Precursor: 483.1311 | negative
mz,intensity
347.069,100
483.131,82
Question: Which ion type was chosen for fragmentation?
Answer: [M+Cl]-
Question: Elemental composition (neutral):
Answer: C23H23F3N2O4
Question: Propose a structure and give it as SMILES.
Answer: CC1(C(=O)NCc2ccc3c(c2)OCO3)CCN(C(=O)c2ccccc2C(F)(F)F)CC1
Question: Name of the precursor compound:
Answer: N-[(2H-1,3-BENZODIOXOL-5-YL)METHYL]-4-METHYL-1-[2-(TRIFLUOROMETHYL)BENZOYL]PIPERIDINE-4-CARBOXAMIDE
Question: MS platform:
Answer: Orbitrap ID-X
Question: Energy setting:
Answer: 15% (normalized)
